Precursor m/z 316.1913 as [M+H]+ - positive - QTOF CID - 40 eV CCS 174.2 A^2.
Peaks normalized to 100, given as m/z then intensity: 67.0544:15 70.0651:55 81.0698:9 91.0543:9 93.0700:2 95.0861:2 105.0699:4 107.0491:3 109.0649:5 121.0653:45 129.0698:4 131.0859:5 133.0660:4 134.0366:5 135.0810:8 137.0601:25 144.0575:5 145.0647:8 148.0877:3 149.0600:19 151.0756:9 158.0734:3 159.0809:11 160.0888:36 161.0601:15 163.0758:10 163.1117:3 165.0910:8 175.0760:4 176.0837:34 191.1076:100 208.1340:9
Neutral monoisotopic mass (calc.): 315.1834
Annotate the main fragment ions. 191.1076 C12H15O2+; 176.0837 C11H12O2+; 160.0888 C11H12O+; 121.0653 C8H9O+; 70.0651 C4H8N+
Mass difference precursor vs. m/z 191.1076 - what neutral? C7H11NO
State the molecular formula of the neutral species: C19H25NO3
What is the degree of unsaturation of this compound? 8
Which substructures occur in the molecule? amide; methoxy; benzene ring; pyrrolidine
What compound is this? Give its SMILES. O(C)c1ccc(OC)cc1C1CCCN1C(=O)CC1C=CCC1
